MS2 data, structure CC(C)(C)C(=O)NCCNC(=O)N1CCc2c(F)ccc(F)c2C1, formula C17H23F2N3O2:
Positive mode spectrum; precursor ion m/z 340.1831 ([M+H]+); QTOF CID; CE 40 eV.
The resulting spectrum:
+++ (> 30 %) | 170.078 [C9H10F2N+] 87.055 [C3H7N2O+]
++ (5–30 %) | 153.051 [C9H7F2+] 239.099 [C12H13F2N2O+] 196.057 [C10H8F2NO+] 128.108 [C7H14NO+] 178.047 [C10H6F2N+]
+ (≤ 5 %) | 171.113 [C8H15N2O2+] 133.045 [C9H6F+] 141.051 [C8H7F2+] 150.072
Collision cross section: 186.6
